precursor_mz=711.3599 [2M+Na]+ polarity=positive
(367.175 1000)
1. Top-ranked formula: C18H24N4O3
2. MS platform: Bruker timsTOF Pro 2
3. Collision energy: 20 eV
4. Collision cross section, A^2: 253.3
